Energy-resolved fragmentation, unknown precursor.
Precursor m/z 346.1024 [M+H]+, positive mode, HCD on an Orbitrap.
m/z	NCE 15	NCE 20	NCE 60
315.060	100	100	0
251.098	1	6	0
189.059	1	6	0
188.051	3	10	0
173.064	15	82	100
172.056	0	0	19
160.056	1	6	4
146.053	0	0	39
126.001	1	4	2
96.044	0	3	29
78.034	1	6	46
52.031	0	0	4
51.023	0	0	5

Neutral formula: C17H16FN3O2S. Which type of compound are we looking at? Substituted pyrroles. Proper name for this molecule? Vonoprazan. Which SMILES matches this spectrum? CNCc1cc(-c2ccccc2F)n(S(=O)(=O)c2cccnc2)c1.
